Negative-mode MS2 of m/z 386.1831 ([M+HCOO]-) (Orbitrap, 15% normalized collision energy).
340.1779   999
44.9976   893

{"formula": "C18H23N5O2", "rdbe": "10", "groups": "amide, urea, benzene ring, imidazole", "smiles": "Cc1ccc(N2CCN(CC(=O)NCCCn3ccnc3)C2=O)cc1"}
